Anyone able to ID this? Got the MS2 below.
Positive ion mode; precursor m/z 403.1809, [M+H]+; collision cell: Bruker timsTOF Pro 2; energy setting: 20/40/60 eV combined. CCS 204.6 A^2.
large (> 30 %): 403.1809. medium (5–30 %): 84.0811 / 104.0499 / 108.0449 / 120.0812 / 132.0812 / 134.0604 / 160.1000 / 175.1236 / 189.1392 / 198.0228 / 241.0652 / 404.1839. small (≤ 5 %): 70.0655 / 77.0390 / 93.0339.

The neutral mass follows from [M+H]+ as 403.1809 - 1.0073 = 402.1736 Da.
Mass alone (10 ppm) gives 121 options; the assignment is C20H26N4O3S, error +2.6 ppm, RDBE 10.
Main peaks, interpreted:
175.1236 C11H15N2+, loss of C9H12N2O3S
160.1000 C10H12N2+, loss of C10H15N2O3S
134.0604 C8H8NO+, loss of C12H19N3O2S
132.0812 C9H10N+, loss of C11H17N3O3S
84.0811 C5H10N+, loss of C15H17N3O3S
Fragment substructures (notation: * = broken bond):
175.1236 *CN1CCN(c2ccccc2)CC1
160.1000 *N1CCN(c2ccccc2)CC1
134.0604 *c1ccc(NC(C)=O)cc1
Best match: N-(4-{[2-(4-phenylpiperazin-1-yl)ethyl]sulfamoyl}phenyl)acetamide (C20H26N4O3S), SMILES CC(=O)Nc1ccc(S(=O)(=O)NCCN2CCN(c3ccccc3)CC2)cc1
